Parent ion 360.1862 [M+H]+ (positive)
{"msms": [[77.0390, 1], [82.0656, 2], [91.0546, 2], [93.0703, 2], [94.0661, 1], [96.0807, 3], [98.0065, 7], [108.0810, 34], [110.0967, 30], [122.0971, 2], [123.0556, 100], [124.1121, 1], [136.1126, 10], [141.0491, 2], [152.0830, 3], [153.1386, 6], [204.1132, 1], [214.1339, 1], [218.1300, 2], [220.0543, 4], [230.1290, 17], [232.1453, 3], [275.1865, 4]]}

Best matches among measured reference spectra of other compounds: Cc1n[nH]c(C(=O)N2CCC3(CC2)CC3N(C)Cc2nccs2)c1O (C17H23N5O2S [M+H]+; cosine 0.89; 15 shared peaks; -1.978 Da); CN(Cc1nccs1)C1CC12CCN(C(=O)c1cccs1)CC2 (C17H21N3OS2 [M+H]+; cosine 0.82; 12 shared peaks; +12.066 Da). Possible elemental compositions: C13H28F2N3O4P (+1.0 ppm), C18H25N5OS (+2.6 ppm), C10H21F4N9O (-4.4 ppm), C15H31F2NO2S2 (+6.9 ppm), C17H24F3N3O2 (-8.7 ppm); 48 CHNOPSFCl formulas within 10 ppm. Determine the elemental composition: C18H25N5OS. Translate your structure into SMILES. CCc1cc(C(=O)N2CCC3(CC2)CC3N(C)Cc2nccs2)[nH]n1. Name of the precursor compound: 6-(3-ethyl-1H-pyrazole-5-carbonyl)-N-methyl-N-[(1,3-thiazol-2-yl)methyl]-6-azaspiro[2.5]octan-1-amine. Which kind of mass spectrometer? Bruker timsTOF Pro 2. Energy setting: 40 eV. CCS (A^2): 182.4.
